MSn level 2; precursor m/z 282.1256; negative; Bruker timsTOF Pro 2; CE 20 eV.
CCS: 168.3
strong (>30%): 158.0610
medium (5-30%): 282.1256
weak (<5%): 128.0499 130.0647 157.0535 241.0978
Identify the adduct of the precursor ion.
[M-H]-
Top-ranked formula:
C16H17N3O2
Structure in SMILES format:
CCC(CC#N)NC(=O)c1cc(=O)c2ccccc2n1C
